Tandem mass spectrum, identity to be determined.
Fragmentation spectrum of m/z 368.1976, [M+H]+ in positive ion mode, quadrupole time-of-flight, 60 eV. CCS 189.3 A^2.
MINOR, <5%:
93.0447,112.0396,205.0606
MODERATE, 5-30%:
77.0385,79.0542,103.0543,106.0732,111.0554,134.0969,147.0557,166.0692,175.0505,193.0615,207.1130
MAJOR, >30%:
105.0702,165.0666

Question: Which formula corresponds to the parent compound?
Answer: C21H25N3O3
Question: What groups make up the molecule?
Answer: amide, lactam, benzene ring, pyridine
Question: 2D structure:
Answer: CCCn1cc(NC(=O)C2CC(=O)N(CCc3ccccc3)C2)ccc1=O
